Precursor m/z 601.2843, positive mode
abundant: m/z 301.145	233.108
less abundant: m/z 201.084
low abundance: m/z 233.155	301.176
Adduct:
[2M+H]+
Which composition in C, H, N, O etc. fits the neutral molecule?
C16H17FN4O
State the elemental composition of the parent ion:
C32H35F2N8O2+
Which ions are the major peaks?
301.145 C16H18FN4O+; 233.108 C13H14FN2O+
Any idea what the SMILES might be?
c1ccc(CN2CC(OC)CC2c2ncc[nH]2)c(F)c1C#N
Instrument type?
Bruker timsTOF Pro 2
Collision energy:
20/40/60 eV combined
CCS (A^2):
226.4
